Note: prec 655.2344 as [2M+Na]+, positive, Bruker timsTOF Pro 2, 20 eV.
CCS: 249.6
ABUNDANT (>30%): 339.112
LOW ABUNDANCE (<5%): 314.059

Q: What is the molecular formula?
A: C17H17FN2O3
